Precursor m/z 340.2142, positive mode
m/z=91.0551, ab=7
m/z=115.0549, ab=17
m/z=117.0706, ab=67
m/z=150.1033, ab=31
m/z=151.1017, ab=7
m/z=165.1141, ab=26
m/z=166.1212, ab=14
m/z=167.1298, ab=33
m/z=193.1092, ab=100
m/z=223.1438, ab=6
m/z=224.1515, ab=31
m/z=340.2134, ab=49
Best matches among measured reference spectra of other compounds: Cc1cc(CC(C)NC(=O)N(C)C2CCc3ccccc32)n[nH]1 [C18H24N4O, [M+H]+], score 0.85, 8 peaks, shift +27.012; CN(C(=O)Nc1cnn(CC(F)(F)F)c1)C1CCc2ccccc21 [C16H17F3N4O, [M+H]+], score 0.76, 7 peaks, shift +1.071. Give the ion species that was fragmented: [M+H]+. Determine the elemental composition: C19H25N5O. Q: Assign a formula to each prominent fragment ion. 193.1092 C9H13N4O+, 167.1298 C8H15N4+, 117.0706 C9H9+. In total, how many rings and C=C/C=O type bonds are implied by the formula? 10. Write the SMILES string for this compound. Cc1cc(CNC(=O)N(C)C2CCc3ccccc32)nc(N(C)C)n1. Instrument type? Bruker timsTOF Pro 2. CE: 20/40/60 eV combined. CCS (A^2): 185.5.
